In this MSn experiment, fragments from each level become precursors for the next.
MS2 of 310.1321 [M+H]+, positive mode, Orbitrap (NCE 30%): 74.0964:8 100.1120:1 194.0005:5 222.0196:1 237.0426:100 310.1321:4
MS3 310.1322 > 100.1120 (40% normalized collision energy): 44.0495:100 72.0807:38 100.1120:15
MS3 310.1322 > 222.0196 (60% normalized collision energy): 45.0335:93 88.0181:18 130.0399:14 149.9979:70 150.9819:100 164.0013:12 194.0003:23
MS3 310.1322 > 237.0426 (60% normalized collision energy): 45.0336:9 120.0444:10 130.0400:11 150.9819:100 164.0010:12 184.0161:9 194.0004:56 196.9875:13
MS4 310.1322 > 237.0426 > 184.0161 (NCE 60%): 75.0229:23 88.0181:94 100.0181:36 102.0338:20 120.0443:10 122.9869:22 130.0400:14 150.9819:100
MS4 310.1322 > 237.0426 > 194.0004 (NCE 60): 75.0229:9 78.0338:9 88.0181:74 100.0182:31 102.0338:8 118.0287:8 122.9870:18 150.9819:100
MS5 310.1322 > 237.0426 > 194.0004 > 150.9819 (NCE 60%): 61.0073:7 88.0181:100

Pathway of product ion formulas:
C15H21ClN3O2+ -(C9H7ClN2O2)-> C6H14N+
C15H21ClN3O2+ -(C5H14N)-> C10H7ClN2O2+
C15H21ClN3O2+ -(C4H11N)-> C11H10ClN2O2+ -(C3H3N)-> C8H7ClNO2+
C15H21ClN3O2+ -(C4H11N)-> C11H10ClN2O2+ -(C2H5N)-> C9H5ClNO2+ -(C2H3O)-> C7H2ClNO+
1. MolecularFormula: C15H20ClN3O2
2. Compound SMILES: CCN(CC)CCNC(=O)c1cc(C#N)c(Cl)cc1OC
